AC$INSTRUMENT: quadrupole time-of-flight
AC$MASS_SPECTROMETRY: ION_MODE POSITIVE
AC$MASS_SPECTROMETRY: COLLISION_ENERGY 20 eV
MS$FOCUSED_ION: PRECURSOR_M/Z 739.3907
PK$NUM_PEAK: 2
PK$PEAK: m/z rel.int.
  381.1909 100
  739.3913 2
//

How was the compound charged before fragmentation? [2M+Na]+
Suggest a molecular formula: C19H26N4O3
Which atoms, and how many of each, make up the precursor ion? C38H52N8NaO6+
